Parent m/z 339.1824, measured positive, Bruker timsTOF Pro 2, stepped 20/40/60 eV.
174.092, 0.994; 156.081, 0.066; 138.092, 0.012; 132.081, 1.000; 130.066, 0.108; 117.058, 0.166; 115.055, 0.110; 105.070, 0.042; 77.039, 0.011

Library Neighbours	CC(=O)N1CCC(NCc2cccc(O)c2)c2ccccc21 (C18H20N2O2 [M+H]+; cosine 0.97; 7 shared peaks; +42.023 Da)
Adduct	[M+H]+
Formula	C19H22N4O2
Fragments	174.092 C11H12NO+; 132.081 C9H10N+; 130.066 C9H8N+; 117.058 C8H7N+; 115.055 C9H7+
Rdbe	11
Groups	amide; benzene ring; alkyne
Smiles	C#CCCC1(CCC(=O)NC2CCN(C(C)=O)c3ccccc32)N=N1
